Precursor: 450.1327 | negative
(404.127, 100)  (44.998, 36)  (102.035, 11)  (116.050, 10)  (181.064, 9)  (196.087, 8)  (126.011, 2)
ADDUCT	[M+HCOO]-
NEUTRAL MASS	405.1356
CANDIDATE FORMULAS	C17H20ClF4N5 (+0.4 ppm), C16H21F2N3O7 (-0.6 ppm), C22H20ClN5O (-2.8 ppm), C15H19N9O3S (+3.3 ppm), C11H24FN5O8S (+3.8 ppm); 74 CHNOPSFCl formulas within 5 ppm
FORMULA	C22H20ClN5O
FRAGMENTS	404.127 C22H19ClN5O-, 116.050 C8H6N-, 102.035 C7H4N-
CLASS	Organoheterocyclic compounds > Diazinanes > Piperazines
GROUPS	lactam; tertiary amine; nitrile; benzene ring; piperazine; imidazole; aryl chloride
SMILES	c1(N2CCN(Cc3cncn3Cc3ccc(C#N)cc3)CC2=O)cccc(Cl)c1
INSTRUMENT	Orbitrap ID-X
COLLISION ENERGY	stepped or merged NCE 15/20/60
